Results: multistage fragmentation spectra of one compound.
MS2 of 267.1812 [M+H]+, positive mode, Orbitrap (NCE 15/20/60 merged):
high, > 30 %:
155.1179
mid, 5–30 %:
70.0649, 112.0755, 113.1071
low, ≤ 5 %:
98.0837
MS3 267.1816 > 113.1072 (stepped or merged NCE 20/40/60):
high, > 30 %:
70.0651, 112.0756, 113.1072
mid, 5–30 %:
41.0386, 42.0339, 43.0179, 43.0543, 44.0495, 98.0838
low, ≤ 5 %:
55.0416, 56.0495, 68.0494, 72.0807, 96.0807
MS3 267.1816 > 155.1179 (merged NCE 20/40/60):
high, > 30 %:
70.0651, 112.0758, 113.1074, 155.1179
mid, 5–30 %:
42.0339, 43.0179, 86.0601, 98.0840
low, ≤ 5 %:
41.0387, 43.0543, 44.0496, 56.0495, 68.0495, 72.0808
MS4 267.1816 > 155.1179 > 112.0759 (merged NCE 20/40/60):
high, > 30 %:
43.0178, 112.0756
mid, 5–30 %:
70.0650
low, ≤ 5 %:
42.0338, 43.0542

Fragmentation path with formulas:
C13H23N4O2+ -(C7H10N2O2)-> C6H13N2+
C13H23N4O2+ -(C5H8N2O)-> C8H15N2O+ -(C2H5N)-> C6H10NO+
Question: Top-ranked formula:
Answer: C13H22N4O2
Question: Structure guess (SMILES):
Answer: CC(=O)N1CCN(C(C)c2nc(C(C)C)no2)CC1
